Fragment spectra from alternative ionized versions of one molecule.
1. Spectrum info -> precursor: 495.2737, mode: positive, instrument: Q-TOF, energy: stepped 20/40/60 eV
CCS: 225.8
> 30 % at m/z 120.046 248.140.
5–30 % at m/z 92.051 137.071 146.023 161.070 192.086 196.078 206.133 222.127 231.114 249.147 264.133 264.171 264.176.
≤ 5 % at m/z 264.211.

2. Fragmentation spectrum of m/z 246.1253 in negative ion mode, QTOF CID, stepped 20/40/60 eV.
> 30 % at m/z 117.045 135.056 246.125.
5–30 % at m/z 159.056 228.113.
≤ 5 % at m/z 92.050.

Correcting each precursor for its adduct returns 247.1332 from 495.2737 as [2M+H]+; 247.1326 from 246.1253 as [M-H]-.
{"formula": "C13H17N3O2", "fragments": "from the [2M+H]+ precursor, 248.140 C13H18N3O2+; 231.114 C13H15N2O2+; 161.070 C9H9N2O+; 137.071 C7H9N2O+; 120.046 C7H6NO+", "smiles": "NC(=O)c1ccccc1NC(=O)CC1(N)CCC1"}
